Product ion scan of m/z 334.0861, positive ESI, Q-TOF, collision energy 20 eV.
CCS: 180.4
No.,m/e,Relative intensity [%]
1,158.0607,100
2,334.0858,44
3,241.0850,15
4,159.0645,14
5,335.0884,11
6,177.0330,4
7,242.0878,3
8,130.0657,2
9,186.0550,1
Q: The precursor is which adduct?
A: [M+H]+
Q: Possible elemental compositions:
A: C15H15N3O4S (+1.5 ppm), C13H17FNO6P (+3.2 ppm), C12H19N3O4S2 (-8.6 ppm); 73 CHNOPSFCl formulas within 10 ppm
Q: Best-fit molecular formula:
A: C15H15N3O4S
Q: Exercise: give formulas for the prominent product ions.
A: 177.0330 C5H9N2O3S+; 158.0607 C10H8NO+
Q: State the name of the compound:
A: 3-[(ethanesulfonyl)methyl]-5-[3-(4-methylphenyl)-1,2-oxazol-5-yl]-1,2,4-oxadiazole
Q: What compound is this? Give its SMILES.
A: o1nc(CS(=O)(=O)CC)nc1-c1cc(-c2ccc(C)cc2)no1
